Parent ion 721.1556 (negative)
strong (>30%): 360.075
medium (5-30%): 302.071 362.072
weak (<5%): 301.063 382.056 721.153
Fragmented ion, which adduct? [2M-H]-. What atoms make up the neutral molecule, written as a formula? C17H16ClN3O4. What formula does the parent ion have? C34H31Cl2N6O8-. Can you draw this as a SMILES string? O=C(O)COc1ccc(NC(=O)C2CCc3ncncc3C2)cc1Cl. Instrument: Bruker timsTOF Pro 2. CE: 20 eV. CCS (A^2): 262.3.
